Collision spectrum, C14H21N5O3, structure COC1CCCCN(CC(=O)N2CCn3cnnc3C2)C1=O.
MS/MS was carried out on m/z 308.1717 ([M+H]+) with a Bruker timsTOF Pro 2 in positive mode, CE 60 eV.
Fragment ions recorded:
|mz|Relative intensity|
|:-:|:-:|
|137.0823|4|
|128.1073|13|
|125.0825|13|
|124.0747|6|
|123.0670|35|
|98.0969|77|
|96.0812|100|
|94.0656|10|
|85.0662|2|
|82.0648|4|
|82.0404|6|
|81.0574|14|
|80.0501|12|
|79.0547|10|
|77.0391|5|
|70.0659|7|
|70.0404|5|
|68.0501|11|
